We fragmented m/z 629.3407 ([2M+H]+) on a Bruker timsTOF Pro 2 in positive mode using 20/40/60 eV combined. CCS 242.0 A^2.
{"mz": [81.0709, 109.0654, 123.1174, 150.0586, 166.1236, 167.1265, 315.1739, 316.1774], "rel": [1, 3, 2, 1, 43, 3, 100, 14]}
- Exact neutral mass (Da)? 314.1664
- Which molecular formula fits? C15H26N2O3S
- Structural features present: sulfone, urea, pyrrolidine
- What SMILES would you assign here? C1CCCC2C1C(C)CN2C(=O)NCC1CCCS1(=O)=O
